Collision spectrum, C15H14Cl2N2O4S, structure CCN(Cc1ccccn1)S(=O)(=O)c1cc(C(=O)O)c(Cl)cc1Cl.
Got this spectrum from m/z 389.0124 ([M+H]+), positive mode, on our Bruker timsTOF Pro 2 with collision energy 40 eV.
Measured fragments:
65.0391 ... 6
92.0499 ... 100 = C6H6N+
93.0576 ... 89 = C6H7N+
107.0608 ... 3 = C6H7N2+
118.0651 ... 3 = C8H8N+
135.0923 ... 22 = C8H11N2+
188.9518 ... 2
243.9837 ... 4 = C9H7ClNO3S+
279.9599 ... 9 = C9H8Cl2NO3S+
Collision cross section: 183.7
